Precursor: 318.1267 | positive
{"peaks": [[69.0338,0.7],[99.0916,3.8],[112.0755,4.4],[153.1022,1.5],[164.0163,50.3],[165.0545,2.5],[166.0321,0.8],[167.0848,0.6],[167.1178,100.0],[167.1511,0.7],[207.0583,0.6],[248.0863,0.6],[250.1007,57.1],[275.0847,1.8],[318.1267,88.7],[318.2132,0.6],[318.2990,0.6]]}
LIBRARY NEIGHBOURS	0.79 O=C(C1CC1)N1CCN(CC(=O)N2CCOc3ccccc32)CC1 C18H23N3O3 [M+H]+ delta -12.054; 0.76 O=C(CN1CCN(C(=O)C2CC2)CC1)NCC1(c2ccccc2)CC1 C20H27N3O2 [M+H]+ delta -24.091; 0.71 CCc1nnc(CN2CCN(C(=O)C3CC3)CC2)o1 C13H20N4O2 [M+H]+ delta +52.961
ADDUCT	[M+H]+
NEUTRAL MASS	317.1198
FORMULA	C16H19N3O2S
GROUPS	amide; tertiary amine; piperazine; furan; thiazole
SMILES	O=C(C1CC1)N1CCN(Cc2nc(-c3ccco3)cs2)CC1
INSTRUMENT	Orbitrap ID-X
COLLISION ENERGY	NCE 20%
